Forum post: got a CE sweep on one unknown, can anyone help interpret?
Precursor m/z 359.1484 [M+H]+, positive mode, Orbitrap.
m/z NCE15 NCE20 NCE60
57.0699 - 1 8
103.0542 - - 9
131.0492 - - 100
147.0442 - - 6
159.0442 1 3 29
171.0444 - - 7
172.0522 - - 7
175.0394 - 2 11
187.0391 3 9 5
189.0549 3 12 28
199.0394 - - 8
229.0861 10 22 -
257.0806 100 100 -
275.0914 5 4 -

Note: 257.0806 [C15H13O4+] is the top peak at low CE, replaced by 131.0492 [C9H7O+] once the energy is high.
Formula	C20H22O6
Class	Phenylpropanoids and polyketides / Coumarins and derivatives
Smiles	C=C1COC(c2c(OC)ccc3ccc(=O)oc23)C1OC(=O)CC(C)C
